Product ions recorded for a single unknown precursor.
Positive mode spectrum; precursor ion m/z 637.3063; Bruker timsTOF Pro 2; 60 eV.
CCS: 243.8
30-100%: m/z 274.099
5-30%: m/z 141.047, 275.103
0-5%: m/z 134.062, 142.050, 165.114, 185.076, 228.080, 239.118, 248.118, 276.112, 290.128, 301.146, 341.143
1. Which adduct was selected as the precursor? [2M+H]+
2. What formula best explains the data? C16H19FN4O2
3. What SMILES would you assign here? CCNC(=O)c1ccc(C)c(NC(=O)c2cnn(CCF)c2)c1
